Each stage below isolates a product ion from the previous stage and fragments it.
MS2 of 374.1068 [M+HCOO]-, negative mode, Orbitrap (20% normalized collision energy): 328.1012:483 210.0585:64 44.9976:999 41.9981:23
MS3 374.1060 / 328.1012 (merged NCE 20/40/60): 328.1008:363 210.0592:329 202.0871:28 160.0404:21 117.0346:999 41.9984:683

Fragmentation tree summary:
C19H20NO5S-, minus CH2O2 gives C18H18NO3S-
Top-ranked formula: C18H19NO3S
Structure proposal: C(CC(CCO)c1cccs1)NC(=O)c1cc2ccccc2o1
